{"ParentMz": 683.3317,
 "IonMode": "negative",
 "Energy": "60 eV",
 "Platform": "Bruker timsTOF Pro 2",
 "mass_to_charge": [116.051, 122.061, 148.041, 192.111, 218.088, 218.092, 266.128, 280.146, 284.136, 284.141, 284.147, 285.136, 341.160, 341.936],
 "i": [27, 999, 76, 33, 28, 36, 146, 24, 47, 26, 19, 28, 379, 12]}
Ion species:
[2M-H]-
Determine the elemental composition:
C18H22N4O3
Calculated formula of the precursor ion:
C36H43N8O6-
Main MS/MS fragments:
266.128 C16H16N3O-; 148.041 C8H6NO2-; 122.061 C7H8NO-
Please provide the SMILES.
Cc1ccc(O)c(NC(=O)C2CCC(=O)N(C)C2c2cnn(C)c2)c1
